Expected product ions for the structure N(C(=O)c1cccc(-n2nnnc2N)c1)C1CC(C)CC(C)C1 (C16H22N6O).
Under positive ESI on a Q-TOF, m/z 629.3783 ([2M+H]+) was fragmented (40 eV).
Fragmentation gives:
315.193 [100] 274.164 [3] 272.177 [18] 205.084 [4] 160.053 [8] 134.072 [14]
CCS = 280.2
